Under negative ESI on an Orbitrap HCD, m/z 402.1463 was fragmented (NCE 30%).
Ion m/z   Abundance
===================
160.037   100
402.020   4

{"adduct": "[M-H]-", "candidate_formulas": "C18H24F3N3O2S (-1.4 ppm), C21H23F2N3OS (+1.5 ppm), C20H25ClF3NO2 (+2.4 ppm); 63 CHNOPSFCl formulas within 5 ppm", "formula": "C18H24F3N3O2S", "groups": "tertiary amine; urea; thioether; benzene ring; trifluoromethyl", "smiles": "O=C(NCC1(N2CCSCC2)CCOCC1)Nc1cccc(C(F)(F)F)c1"}
